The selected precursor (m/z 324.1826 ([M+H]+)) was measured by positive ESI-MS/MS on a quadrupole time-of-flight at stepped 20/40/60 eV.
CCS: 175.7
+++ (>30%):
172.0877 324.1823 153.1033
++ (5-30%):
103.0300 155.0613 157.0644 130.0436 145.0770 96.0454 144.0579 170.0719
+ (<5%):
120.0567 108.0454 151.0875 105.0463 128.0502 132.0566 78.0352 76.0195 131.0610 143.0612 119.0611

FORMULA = C18H21N5O
RDBE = 11
GROUPS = tertiary amine, nitrile, pyridine, pyrrolidine
SMILES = c1(C#N)cccnc1N1CCC(Oc2ccnc(CN(C)C)c2)C1
